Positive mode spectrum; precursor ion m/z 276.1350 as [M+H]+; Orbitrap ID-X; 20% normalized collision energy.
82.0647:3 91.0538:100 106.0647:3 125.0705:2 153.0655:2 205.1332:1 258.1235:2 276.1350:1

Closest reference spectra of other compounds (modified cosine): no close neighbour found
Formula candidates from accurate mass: C6H19ClFN7O2 (+1.6 ppm), C14H17N3O3 (+2.7 ppm), C12H22NO4P (-3.3 ppm); 8 CHNOPSFCl formulas within 5 ppm
Assigned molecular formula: C14H17N3O3
Compute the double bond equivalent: 8
Functional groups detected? amide; urea; benzene ring; piperidine
Enter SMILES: O=C1N2CC(CCC2C(N)=O)N1OCc1ccccc1
